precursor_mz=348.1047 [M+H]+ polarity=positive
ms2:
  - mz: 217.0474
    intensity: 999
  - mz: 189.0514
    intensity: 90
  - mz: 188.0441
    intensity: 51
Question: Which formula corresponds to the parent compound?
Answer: C18H15F2NO4
Question: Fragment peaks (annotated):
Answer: 217.0474 C13H7F2O+, 189.0514 C12H7F2+, 188.0441 C12H6F2+
Question: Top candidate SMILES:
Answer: O=C(O)C1CN(C(=O)c2ccc(-c3ccc(F)cc3)cc2F)CCO1
Question: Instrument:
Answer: Bruker timsTOF Pro 2
Question: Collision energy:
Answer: 40 eV
Question: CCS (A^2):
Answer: 178.6
